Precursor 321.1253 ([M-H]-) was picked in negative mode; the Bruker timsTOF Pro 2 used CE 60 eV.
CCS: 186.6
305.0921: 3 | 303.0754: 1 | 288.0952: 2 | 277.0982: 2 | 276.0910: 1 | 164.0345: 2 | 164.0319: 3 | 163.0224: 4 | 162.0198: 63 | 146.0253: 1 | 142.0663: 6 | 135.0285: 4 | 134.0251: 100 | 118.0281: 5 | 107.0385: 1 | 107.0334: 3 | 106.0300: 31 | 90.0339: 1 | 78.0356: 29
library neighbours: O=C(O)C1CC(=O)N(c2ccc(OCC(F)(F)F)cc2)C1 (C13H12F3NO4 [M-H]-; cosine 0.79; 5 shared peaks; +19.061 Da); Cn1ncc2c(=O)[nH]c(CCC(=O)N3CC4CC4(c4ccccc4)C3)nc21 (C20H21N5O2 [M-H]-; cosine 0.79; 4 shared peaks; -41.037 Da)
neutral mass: 322.1317
formula: C19H18N2O3
groups: amide, alcohol, methoxy, benzene ring, pyridine
smiles: COc1ccc(NC(=O)c2ccc3nc(C)ccc3c2)cc1CO
name: N-[3-(hydroxymethyl)-4-methoxyphenyl]-2-methylquinoline-6-carboxamide
